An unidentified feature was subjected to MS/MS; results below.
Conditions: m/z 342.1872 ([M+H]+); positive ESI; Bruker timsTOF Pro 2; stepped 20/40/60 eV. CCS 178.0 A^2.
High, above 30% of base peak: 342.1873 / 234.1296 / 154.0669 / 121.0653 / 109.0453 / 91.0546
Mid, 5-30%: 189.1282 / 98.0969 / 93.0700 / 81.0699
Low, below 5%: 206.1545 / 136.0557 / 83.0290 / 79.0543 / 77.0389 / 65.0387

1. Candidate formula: C21H24FNO2
2. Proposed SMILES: O(C)c1ccccc1C1(CNC(=O)Cc2ccc(F)cc2)CCCC1
